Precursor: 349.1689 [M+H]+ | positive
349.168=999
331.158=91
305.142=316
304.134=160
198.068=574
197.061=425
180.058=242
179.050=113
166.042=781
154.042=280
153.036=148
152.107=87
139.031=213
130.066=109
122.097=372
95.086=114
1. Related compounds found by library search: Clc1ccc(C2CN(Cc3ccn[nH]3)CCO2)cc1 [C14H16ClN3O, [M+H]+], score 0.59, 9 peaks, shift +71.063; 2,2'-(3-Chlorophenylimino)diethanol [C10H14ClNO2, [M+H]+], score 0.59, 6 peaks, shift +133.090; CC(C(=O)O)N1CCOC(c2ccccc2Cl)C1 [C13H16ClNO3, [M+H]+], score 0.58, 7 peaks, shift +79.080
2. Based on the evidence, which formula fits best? C19H25ClN2O2
3. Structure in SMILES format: C1C(c2cccc(Cl)c2)OCCN1CCCC1(C#N)CCOCC1
4. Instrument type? Bruker timsTOF Pro 2
5. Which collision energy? 40 eV
